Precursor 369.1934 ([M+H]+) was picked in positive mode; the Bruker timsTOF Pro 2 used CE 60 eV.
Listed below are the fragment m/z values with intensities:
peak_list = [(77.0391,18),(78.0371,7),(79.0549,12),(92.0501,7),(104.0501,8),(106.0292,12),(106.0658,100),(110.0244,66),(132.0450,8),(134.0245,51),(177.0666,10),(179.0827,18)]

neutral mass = 368.1848
formula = C20H24N4O3
diagnostic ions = 77.0391 = phenyl
groups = amide, aniline nitrogen, benzene ring, pyrrolidine
smiles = CN(C)C(=O)c1ncoc1C1C2CC1N(C(=O)CCNc1ccccc1)C2
name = N,N-dimethyl-5-{2-[3-(phenylamino)propanoyl]-2-azabicyclo[2.1.1]hexan-5-yl}-1,3-oxazole-4-carboxamide
